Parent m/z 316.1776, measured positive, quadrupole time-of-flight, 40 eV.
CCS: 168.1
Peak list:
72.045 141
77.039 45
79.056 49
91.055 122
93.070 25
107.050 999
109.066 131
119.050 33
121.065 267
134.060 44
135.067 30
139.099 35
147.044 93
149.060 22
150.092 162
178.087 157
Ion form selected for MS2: [M+H]+. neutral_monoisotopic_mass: 315.1695. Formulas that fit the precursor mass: C16H21N5O2 (+2.5 ppm), C12H26FNO7 (+3.2 ppm), C15H26ClN3O2 (-3.3 ppm), C11H21F4N5O (+6.7 ppm); 23 CHNOPSFCl formulas within 10 ppm. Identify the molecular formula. C16H21N5O2. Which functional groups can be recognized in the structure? amide; secondary amine; benzene ring. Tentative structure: CNC(=O)COc1ccccc1CNC1CCc2ncnn2C1. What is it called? N-methyl-2-{2-[({5H,6H,7H,8H-[1,2,4]triazolo[1,5-a]pyridin-6-yl}amino)methyl]phenoxy}acetamide.
